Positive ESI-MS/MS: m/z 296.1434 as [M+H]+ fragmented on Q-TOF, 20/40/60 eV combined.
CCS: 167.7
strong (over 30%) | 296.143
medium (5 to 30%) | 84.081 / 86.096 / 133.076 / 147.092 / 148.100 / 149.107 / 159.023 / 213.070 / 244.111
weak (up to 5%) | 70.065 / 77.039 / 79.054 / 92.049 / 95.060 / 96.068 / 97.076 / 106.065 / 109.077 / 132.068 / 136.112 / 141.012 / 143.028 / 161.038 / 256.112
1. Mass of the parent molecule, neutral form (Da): 295.1354
2. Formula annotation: C14H21N3O2S
3. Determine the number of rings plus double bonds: 6
4. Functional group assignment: sulfonamide, pyrazole, alkyne
5. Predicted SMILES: N(CC)(C1CC1)S(=O)(=O)c1c(C)nn(CC#CC)c1C
